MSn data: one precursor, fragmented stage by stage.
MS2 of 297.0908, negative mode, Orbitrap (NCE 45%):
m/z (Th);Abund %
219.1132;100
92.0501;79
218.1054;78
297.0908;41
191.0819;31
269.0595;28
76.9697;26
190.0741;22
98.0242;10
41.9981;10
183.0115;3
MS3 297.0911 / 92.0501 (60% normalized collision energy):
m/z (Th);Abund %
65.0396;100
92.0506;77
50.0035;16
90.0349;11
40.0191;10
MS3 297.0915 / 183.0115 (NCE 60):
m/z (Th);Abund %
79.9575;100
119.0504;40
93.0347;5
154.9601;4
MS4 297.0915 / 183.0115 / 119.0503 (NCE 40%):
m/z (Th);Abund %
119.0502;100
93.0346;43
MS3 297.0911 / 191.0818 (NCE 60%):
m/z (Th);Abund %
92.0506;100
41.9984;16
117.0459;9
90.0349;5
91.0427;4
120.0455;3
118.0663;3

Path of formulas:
C13H17N2O4S-, minus C7H11NO4S gives C6H6N-
C13H17N2O4S-, minus C5H10N2O gives C8H7O3S-, minus O2S gives C8H7O-
C13H17N2O4S-, minus C3H6O2S gives C10H11N2O2-
1. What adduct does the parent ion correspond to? [M-H]-
2. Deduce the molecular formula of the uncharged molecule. C13H18N2O4S
3. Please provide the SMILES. CS(=O)(=O)Nc1ccc(C(=O)NCC2(O)CCC2)cc1
